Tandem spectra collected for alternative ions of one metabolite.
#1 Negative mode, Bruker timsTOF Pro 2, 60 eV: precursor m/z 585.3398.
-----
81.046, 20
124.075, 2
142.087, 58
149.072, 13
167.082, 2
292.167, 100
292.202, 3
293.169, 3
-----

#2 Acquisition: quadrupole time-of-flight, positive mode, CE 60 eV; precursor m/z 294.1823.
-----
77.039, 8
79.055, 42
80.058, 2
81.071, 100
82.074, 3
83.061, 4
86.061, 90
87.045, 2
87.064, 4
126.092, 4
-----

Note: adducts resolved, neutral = 293.1735 from 585.3398 as [2M-H]-; 293.1750 from 294.1823 as [M+H]+.
Which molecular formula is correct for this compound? C15H23N3O3
Give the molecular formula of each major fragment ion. from the [M+H]+ precursor, 86.061 C4H8NO+, 83.061 C4H7N2+, 81.071 C6H9+, 79.055 C6H7+, 77.039 C6H5+
Assigned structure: Cc1nccn1CCCC(=O)NC1CCC(C(=O)O)CC1
